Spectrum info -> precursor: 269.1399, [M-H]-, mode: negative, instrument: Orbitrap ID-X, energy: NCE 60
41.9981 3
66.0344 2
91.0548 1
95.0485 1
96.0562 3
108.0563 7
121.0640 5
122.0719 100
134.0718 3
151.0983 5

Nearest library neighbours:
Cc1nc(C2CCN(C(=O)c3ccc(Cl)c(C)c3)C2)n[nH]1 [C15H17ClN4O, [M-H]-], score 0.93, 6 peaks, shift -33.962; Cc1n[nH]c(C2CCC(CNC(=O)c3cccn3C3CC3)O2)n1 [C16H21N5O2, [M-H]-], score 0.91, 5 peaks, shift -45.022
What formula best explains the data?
C15H18N4O
Precursor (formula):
C15H17N4O-
Proposed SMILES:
Cc1nc(C2CCN(C(=O)c3ccccc3C)C2)n[nH]1
State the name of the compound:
5-methyl-3-[1-(2-methylbenzoyl)pyrrolidin-3-yl]-1H-1,2,4-triazole
